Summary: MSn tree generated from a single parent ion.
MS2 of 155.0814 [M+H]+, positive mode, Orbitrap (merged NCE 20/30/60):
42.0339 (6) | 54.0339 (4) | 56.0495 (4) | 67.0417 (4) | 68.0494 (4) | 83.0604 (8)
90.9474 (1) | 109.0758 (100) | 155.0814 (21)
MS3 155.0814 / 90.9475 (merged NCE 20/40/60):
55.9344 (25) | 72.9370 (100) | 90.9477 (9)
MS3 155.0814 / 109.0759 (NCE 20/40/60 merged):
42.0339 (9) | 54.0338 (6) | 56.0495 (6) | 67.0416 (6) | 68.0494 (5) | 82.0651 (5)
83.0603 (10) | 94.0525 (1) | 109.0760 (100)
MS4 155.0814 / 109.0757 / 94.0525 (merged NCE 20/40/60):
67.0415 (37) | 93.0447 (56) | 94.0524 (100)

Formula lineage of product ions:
C7H11N2O2+, minus CH2O2 gives C6H9N2+, minus CH3 gives C5H6N2+
1. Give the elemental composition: C7H10N2O2
2. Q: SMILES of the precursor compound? Cc1cnn(C(C)C(=O)O)c1
